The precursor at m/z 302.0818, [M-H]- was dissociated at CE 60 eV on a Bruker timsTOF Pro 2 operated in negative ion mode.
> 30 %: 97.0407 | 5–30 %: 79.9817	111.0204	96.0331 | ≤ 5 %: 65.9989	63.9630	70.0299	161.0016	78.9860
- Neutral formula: C11H17N3O5S
- Proposed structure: n1oc(C)c(S(=O)(=O)N2CCCC2(CC)C(=O)O)c1N
